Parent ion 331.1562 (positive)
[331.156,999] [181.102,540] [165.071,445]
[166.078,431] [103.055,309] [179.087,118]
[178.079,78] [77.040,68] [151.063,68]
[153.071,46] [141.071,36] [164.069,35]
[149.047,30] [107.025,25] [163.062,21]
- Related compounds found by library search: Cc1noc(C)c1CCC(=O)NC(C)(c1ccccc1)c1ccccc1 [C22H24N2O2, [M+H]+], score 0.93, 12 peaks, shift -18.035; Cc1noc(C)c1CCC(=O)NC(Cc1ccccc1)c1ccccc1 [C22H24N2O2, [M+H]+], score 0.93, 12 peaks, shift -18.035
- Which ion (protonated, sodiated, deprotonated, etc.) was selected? [M+H]+
- Monoisotopic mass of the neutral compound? 330.1481
- Formulas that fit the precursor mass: C11H27ClN4O3S (-1.0 ppm), C20H18N4O (+2.6 ppm), C19H22O5 (+6.7 ppm); 50 CHNOPSFCl formulas within 10 ppm
- Give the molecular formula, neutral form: C20H18N4O
- Note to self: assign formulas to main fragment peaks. 181.102 C14H13+; 179.087 C14H11+; 166.078 C13H10+; 165.071 C13H9+; 103.055 C8H7+
- Diagnostic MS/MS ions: 77.040 = phenyl
- Report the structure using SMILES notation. Cc1noc2ncnc(NCC(c3ccccc3)c3ccccc3)c12
- Compound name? N-(2,2-diphenylethyl)-3-methyl-[1,2]oxazolo[5,4-d]pyrimidin-4-amine
- Which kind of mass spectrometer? Bruker timsTOF Pro 2
- CE: 20/40/60 eV combined
- CCS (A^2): 178.4
